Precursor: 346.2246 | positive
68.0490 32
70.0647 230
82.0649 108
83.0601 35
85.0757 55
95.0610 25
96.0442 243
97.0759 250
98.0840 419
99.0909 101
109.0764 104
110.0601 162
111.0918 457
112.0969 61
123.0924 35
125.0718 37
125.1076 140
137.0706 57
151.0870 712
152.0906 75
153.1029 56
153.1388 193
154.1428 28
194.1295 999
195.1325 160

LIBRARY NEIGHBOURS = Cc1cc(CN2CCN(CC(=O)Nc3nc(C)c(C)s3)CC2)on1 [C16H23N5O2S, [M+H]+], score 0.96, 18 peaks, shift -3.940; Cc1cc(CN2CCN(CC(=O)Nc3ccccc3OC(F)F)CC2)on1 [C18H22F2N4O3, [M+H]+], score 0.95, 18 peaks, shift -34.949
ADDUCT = [M+H]+
FORMULA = C18H27N5O2
SMILES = Cc1cc(CN2CCN(CC3CCOC3c3ccnn3C)CC2)on1
INSTRUMENT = Bruker timsTOF Pro 2
COLLISION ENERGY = 40 eV
CCS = 173.6
